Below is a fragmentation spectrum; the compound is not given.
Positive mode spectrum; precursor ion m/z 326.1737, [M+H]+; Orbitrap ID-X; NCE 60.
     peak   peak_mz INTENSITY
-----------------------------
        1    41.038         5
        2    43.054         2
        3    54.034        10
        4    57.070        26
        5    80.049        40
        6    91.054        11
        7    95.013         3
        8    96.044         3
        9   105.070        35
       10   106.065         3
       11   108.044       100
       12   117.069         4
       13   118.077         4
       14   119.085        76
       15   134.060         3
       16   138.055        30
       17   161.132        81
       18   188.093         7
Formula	C20H23NO3
Name	N-(1,3-benzodioxol-5-yl)-2-(4-isobutylphenyl)propanamide
Smiles	CC(C)Cc1ccc(C(C)C(=O)Nc2ccc3c(c2)OCO3)cc1
